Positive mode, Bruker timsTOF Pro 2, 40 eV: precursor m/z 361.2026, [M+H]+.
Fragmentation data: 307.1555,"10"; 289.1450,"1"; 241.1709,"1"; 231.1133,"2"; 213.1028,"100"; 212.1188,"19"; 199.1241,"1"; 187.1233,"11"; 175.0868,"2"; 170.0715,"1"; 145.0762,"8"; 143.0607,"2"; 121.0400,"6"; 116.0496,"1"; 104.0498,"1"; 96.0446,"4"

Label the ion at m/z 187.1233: C12H15N2+. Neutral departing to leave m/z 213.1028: C9H12N2. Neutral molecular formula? C22H24N4O. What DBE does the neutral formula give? 13. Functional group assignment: amide, benzene ring, pyridine, pyrazole. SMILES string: CC(C)c1cc(C(=O)N(CC2CC2)c2cccnc2)nn1-c1ccccc1.
